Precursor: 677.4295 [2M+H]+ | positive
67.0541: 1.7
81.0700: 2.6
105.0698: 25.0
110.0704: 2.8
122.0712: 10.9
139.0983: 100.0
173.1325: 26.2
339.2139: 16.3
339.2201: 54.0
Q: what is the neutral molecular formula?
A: C20H26N4O
Q: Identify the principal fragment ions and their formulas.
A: 339.2201 C20H27N4O+, 173.1325 C13H17+, 139.0983 C6H11N4+, 122.0712 C6H8N3+, 105.0698 C8H9+
Q: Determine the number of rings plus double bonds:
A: 10
Q: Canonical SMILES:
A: Cc1ccccc1C1(C(=O)NCc2nnc3n2CCC3)CCCCC1
Q: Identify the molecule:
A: 1-(2-methylphenyl)-N-({5H,6H,7H-pyrrolo[2,1-c][1,2,4]triazol-3-yl}methyl)cyclohexane-1-carboxamide
Q: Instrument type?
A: Bruker timsTOF Pro 2
Q: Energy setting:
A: 60 eV
Q: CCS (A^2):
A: 258.9
